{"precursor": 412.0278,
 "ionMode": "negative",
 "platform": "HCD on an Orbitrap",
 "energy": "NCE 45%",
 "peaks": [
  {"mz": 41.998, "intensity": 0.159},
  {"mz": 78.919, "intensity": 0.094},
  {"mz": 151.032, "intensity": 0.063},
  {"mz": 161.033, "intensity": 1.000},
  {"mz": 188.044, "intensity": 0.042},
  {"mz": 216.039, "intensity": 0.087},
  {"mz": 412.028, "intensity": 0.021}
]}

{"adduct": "[M-H]-", "formula": "C17H15BrF3N3O", "fragments": "216.039 C8H5F3N3O-, 188.044 C7H5F3N3-, 161.033 C6H4F3N2-, 78.919 Br-, 41.998 CNO-", "smiles": "O=C(N1CCc2[nH]nc(C(F)(F)F)c2C1)C1(c2ccc(Br)cc2)CC1"}
